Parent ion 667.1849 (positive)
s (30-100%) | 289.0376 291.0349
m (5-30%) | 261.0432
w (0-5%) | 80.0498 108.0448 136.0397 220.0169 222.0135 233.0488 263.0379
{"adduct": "[2M+H]+", "neutral_mass": "333.0880", "formula": "C16H16ClN3O3", "fragments": "289.0376 C14H10ClN2O3+; 261.0432 C13H10ClN2O2+", "smiles": "c1cn(C)c(=O)cc1C(=O)Nc1ccc(Cl)cc1C(=O)NCC", "instrument": "Bruker timsTOF Pro 2", "collision_energy": "60 eV", "ccs": "243.5"}
